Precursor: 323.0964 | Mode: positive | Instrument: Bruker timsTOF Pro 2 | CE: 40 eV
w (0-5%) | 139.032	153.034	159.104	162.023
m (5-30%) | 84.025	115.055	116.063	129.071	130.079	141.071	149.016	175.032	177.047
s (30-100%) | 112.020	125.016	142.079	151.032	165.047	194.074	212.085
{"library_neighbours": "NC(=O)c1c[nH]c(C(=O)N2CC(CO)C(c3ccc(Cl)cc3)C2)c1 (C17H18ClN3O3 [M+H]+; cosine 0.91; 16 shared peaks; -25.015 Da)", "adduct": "[M+H]+", "neutral_mass": "322.0884", "formula": "C16H16ClFN2O2", "smiles": "C(O)C1CN(C(=O)c2cc(F)c[nH]2)CC1c1ccc(Cl)cc1"}
